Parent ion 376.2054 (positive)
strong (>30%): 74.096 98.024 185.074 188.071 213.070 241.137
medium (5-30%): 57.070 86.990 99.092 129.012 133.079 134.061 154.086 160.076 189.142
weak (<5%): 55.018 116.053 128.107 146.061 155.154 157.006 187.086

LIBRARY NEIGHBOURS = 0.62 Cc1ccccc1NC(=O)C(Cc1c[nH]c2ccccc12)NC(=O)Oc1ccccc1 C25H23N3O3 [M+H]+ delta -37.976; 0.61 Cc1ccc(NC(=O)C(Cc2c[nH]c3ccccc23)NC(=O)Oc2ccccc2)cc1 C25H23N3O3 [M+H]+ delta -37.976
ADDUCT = [M+H]+
NEUTRAL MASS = 375.1980
FORMULA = C20H29N3O2S
SMILES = CCCCN=C1SC(CC(=O)Nc2cccc(C)c2)C(=O)N1CCCC
INSTRUMENT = Orbitrap ID-X
COLLISION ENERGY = 45% (normalized)
